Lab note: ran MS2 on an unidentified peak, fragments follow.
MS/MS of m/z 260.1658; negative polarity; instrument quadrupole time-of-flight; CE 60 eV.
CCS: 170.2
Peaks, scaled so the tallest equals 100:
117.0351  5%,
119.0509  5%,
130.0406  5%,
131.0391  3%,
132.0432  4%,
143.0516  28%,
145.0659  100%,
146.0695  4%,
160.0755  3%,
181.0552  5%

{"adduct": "[M-H]-", "neutral_mass": "261.1729", "precursor_ion": "C16H22NO2-", "fragments": "160.0755 C10H10NO-; 145.0659 C10H9O-; 143.0516 C10H7O-; 131.0391 C8H5NO-; 119.0509 C8H7O-; 117.0351 C8H5O-", "formula": "C16H23NO2", "rdbe": "6", "groups": "phenol, alcohol, secondary amine, benzene ring", "smiles": "Oc1ccc2c(c1)C(NC1CCCCC1O)CCC2", "name": "8-{[(1R,2R)-2-hydroxycyclohexyl]amino}-5,6,7,8-tetrahydronaphthalen-2-ol"}
